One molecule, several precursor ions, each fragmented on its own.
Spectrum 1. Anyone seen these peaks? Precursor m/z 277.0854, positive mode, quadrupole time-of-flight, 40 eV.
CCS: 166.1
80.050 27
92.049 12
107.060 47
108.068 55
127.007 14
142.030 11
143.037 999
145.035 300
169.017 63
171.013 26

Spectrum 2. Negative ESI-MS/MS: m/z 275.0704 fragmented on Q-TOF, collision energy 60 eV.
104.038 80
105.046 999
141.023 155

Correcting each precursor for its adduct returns 276.0781 from 277.0854 as [M+H]+; 276.0777 from 275.0704 as [M-H]-.
Best-fit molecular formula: C13H13ClN4O
Top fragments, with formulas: from the [M-H]- precursor, 141.023 C6H6ClN2-; 105.046 C6H5N2-; 104.038 C6H4N2-
Structure, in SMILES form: Cc1nccc(NC(=O)NCc2ccncc2)c1Cl
What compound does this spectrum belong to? 3-(3-chloro-2-methylpyridin-4-yl)-1-[(pyridin-4-yl)methyl]urea
